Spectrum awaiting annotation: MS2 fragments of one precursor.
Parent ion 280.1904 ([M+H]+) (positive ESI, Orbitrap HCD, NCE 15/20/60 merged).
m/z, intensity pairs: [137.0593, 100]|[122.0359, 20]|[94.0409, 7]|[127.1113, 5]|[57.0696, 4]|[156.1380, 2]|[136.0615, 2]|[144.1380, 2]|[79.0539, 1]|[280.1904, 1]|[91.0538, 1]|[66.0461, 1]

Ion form [M+H]+; neutral M computed as 280.1904 - 1.0073 = 279.1831.
5 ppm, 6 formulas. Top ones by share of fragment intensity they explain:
C16H25NO3 -1.1 ppm, 99%
C11H26ClN5O +1.9 ppm, 8%
C10H26N5O2P +2.5 ppm, 9%
C9H25N7OS -3.6 ppm, 9%
C9H22FN7O2 +4.4 ppm, 28%
The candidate C16H25NO3 wins on explained fragment intensity; error -1.1 ppm, RDBE 5.
Product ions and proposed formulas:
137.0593 C8H9O2+, loss of C8H17NO
127.1113 C8H15O+, loss of C8H11NO2
122.0359 C7H6O2+, loss of C9H20NO
94.0409 C6H6O+, loss of C10H20NO2
57.0696 C4H9+, loss of C12H17NO3; butyl cation
Each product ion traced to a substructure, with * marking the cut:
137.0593 *Cc1ccc(O)c(OC)c1
127.1113 *C(=O)CCCCCCC
122.0359 *c1ccc(O)c(OC)c1
94.0409 *c1ccc(O)c(*)c1
We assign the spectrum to N-vanillyloctanamide, formula C16H25NO3, SMILES CCCCCCCC(=O)NCc1ccc(O)c(OC)c1.
